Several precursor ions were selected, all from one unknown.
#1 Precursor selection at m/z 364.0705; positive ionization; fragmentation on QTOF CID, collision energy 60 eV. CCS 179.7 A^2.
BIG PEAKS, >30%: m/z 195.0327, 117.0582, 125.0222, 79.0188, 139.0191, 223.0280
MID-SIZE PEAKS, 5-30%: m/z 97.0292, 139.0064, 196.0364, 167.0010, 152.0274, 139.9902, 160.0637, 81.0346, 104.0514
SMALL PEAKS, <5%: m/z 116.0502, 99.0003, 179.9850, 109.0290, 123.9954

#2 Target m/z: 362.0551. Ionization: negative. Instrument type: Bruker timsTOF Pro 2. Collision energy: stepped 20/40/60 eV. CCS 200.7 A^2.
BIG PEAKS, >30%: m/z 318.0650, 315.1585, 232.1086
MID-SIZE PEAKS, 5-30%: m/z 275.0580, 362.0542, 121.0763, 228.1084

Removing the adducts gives 363.0632 from 364.0705 as [M+H]+, 363.0624 from 362.0551 as [M-H]-.
Question: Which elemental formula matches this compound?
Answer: C16H14ClN3O5
Question: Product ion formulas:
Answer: from the [M+H]+ precursor, 223.0280 C10H8ClN2O2+; 195.0327 C9H8ClN2O+; 125.0222 C6H5O3+; 117.0582 C8H7N+; 79.0188 C5H3O+
Question: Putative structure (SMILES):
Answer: C(=O)(NCc1ccc(C(=O)O)o1)c1cc(N2CCNC2=O)ccc1Cl
